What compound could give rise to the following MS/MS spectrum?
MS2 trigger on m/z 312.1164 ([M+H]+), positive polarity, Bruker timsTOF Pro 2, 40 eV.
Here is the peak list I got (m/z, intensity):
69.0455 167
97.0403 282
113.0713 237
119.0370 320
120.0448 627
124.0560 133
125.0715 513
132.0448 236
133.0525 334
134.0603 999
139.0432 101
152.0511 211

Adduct [M+H]+ -> M = 312.1164 - 1.0073 = 311.1091 Da
Of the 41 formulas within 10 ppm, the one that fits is C14H15F2N3O3 (+3.1 ppm, RDBE 8).
Taking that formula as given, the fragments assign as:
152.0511 C8H7FNO+, loss of C6H9FN2O2
134.0603 C8H8NO+, loss of C6H8F2N2O2
133.0525 C8H7NO+, loss of C6H9F2N2O2
132.0448 C8H6NO+, loss of C6H10F2N2O2
124.0560 C7H7FN+, loss of C7H9FN2O3
120.0448 C7H6NO+, loss of C7H10F2N2O2
119.0370 C7H5NO+, loss of C7H11F2N2O2
113.0713 C5H9N2O+, loss of C9H7F2NO2
69.0455 C3H5N2+, loss of C11H11F2NO3
Confirmed: c1(OCC(=O)Nc2ccccc2OC(F)F)cnn(CC)c1 (C14H15F2N3O3).
